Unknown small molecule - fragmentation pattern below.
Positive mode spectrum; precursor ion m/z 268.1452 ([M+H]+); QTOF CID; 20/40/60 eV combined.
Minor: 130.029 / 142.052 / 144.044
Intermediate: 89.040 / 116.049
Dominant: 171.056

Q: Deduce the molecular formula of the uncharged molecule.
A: C16H17N3O
Q: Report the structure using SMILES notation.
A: O=C(c1ccccc1-n1cccn1)N1C2CCC1CC2
